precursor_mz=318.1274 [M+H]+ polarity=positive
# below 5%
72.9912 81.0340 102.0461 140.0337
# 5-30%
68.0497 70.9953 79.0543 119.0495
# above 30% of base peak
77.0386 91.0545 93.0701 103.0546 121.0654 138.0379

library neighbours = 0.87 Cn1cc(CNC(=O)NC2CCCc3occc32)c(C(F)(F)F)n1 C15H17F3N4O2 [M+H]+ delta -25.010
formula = C16H19N3O2S
smiles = c12occc1C(NC(=O)NCc1csc(C3CC3)n1)CCC2
instrument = Bruker timsTOF Pro 2
collision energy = 60 eV
ccs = 176.8
